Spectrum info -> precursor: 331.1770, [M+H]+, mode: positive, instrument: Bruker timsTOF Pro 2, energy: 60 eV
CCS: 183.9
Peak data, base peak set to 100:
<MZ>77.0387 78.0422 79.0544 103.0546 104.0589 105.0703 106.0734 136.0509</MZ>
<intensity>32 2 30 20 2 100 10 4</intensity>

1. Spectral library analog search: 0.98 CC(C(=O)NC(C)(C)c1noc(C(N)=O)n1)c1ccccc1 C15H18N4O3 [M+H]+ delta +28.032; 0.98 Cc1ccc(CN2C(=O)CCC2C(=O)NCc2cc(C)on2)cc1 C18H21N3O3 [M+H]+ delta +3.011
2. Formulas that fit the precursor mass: C12H25F3N4OS (-1.2 ppm), C17H22N4O3 (+1.6 ppm), C17H22F4N2 (-6.6 ppm); 39 CHNOPSFCl formulas within 10 ppm
3. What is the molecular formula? C17H22N4O3
4. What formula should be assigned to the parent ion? C17H23N4O3+
5. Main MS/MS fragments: 136.0509 C6H6N3O+, 105.0703 C8H9+, 103.0546 C8H7+, 79.0544 C6H7+, 77.0387 C6H5+
6. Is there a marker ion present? 77.0387 = phenyl
7. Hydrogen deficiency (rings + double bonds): 9
8. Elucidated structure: COCCn1ccc(NC(=O)C(=O)N(C)Cc2cccc(C)c2)n1
